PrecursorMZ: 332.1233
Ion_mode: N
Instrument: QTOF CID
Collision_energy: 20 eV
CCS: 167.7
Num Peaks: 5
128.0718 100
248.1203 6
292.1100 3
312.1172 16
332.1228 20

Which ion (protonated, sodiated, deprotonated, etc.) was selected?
[M-H]-
Exact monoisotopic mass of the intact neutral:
333.1300
Q: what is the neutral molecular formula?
C14H18F3N3O3
Which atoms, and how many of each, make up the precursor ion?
C14H17F3N3O3-
Top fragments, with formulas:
312.1172 C14H16F2N3O3-; 292.1100 C14H15FN3O3-; 248.1203 C13H15FN3O-; 128.0718 C6H10NO2-
Functional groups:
carboxylic acid, amide, imidazole, trifluoromethyl
Q: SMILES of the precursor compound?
C(CC(=O)N(C1CC1)C(C)C(=O)O)(c1nccn1C)C(F)(F)F
